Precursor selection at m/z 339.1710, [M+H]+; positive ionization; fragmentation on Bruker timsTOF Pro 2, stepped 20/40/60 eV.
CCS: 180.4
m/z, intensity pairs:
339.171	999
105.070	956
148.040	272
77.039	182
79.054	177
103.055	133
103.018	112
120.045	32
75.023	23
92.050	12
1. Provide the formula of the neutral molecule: C20H22N2O3
2. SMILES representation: NC(=O)c1ccc(C(=O)N(CCc2ccccc2)C2CCOC2)cc1
3. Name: N1-(oxolan-3-yl)-N1-(2-phenylethyl)benzene-1,4-dicarboxamide
